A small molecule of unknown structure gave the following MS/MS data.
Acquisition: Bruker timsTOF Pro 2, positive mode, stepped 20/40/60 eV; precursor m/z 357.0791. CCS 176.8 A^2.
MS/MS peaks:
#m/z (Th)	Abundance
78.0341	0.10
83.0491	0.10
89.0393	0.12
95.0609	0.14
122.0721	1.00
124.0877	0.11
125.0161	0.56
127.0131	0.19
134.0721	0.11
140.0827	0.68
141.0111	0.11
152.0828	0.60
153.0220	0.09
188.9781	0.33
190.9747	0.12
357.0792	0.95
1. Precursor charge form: [M+H]+
2. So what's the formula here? C14H17ClN4O3S
3. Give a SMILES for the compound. Cc1ccc(S(=O)(=O)NCC2CCOC2c2ncn[nH]2)c(Cl)c1
